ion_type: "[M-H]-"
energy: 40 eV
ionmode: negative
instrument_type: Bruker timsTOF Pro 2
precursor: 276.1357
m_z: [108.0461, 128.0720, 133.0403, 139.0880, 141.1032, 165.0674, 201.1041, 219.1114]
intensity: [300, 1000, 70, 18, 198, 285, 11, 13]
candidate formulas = C14H19N3O3 (+1.2 ppm), C9H19F4N3O2 (+5.9 ppm), C14H22ClF2N (+7.6 ppm); 11 CHNOPSFCl formulas within 10 ppm
formula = C14H19N3O3
smiles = CNC(=O)C1CCCCN1C(=O)c1ccc(C)[nH]c1=O
name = N-methyl-1-(6-methyl-2-oxo-1,2-dihydropyridine-3-carbonyl)piperidine-2-carboxamide
